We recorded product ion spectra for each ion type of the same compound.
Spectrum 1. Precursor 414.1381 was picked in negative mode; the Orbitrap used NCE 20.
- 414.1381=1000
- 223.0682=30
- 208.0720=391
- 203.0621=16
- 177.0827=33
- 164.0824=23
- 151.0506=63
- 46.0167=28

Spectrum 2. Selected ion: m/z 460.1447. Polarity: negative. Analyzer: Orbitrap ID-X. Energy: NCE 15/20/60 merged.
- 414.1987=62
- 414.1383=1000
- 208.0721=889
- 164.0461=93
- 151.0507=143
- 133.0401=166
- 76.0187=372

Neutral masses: 415.1454 from 414.1381 as [M-H]-, 415.1465 from 460.1447 as [M+HCOO]-.
{"formula": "C20H19F2N5O3", "fragments": "from the [M+HCOO]- precursor, 414.1383 C20H18F2N5O3-", "smiles": "Cn1c(=O)c2cc(C(=O)NC3CCN(c4ccc(F)cc4F)C3)cnc2n(C)c1=O"}
